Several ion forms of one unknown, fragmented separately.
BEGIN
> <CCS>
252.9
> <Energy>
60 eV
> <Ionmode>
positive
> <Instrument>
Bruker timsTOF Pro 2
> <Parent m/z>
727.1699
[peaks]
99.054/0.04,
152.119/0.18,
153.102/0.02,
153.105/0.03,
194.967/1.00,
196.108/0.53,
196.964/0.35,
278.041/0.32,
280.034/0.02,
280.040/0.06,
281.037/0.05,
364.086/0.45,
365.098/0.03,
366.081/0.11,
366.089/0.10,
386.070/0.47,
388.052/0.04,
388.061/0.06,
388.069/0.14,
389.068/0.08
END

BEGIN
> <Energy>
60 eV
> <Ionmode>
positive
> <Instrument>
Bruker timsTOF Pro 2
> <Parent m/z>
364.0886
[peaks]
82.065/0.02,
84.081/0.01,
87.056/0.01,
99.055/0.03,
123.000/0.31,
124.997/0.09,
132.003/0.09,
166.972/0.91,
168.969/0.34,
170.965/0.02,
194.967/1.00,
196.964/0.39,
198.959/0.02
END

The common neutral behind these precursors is 363.0813 from 727.1699 as [2M+H]+; 363.0813 from 364.0886 as [M+H]+.
Q: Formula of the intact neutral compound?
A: C17H18ClN3O2S
Q: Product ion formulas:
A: from the [M+H]+ precursor, 194.967 C9H4ClOS+; 166.972 C8H4ClS+; 132.003 C8H4S+
Q: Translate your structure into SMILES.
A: O=C(c1cc2c(Cl)cccc2s1)N1CCCC(N2CCNC2=O)C1
